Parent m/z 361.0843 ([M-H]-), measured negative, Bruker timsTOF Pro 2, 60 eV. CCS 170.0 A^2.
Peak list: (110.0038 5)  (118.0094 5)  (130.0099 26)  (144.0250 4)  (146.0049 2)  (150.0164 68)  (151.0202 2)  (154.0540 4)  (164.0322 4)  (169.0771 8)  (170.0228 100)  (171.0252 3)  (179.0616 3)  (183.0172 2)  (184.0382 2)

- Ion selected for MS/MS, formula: C15H16F3N2O3S-
- Label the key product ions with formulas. 170.0228 C8H3F3N-; 150.0164 C8H2F2N-; 130.0099 C8HFN-
- Chemical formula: C15H17F3N2O3S
- Tentative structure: CCC1(NS(=O)(=O)c2ccc(C(F)(F)F)c(C#N)c2)CCOCC1
